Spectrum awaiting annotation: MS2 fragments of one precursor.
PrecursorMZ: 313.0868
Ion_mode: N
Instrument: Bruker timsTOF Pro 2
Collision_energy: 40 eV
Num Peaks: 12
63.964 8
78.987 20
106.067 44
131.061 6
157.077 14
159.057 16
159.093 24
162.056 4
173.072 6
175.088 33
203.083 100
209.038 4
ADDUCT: [M-H]-
FORMULA: C13H18N2O5S
SMILES: N(C(=O)c1cc(C)ccc1NS(C)(=O)=O)C(C)C(=O)OC
